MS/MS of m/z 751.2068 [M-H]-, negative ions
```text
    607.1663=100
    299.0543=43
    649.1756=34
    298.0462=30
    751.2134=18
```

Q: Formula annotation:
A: C34H40O19
Q: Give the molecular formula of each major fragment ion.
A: 649.1756 C30H33O16-, 607.1663 C28H31O15-, 299.0543 C16H11O6-
Q: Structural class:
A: Flavonoids / Flavonoid glycosides
Q: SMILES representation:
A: c1(=O)c(OC2OC(COC(=O)CC(C)(O)CC(=O)O)C(OC3OC(C)C(O)C(O)C3O)C(O)C2O)c(-c2ccc(O)cc2)oc2cc(OC)cc(O)c12
Q: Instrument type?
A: Orbitrap ID-X
Q: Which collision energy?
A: 20% (normalized)
